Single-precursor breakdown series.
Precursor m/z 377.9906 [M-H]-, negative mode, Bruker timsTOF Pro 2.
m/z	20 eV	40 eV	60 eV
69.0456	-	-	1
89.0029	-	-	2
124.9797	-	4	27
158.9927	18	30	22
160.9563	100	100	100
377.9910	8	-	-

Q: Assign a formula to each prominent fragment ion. 160.9563 C6H3Cl2O-, 124.9797 C6H2ClO-
Elemental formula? C13H15Cl2N3O2S2
Proposed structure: CCNc1nnc(SCC(O)COc2cc(Cl)ccc2Cl)s1
